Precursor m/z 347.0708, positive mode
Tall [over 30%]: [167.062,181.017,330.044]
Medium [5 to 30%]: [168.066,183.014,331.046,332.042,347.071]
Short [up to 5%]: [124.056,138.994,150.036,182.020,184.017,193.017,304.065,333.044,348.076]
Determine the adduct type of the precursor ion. [M+H]+. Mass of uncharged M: 346.0633. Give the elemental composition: C16H12ClFN4O2. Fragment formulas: 330.044 C16H10ClFN3O2+, 150.036 C8H5FNO+. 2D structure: NC(=O)c1ccc(NCc2nnc(-c3cccc(Cl)c3)o2)cc1F. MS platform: Bruker timsTOF Pro 2. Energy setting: 20 eV. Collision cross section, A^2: 189.2.
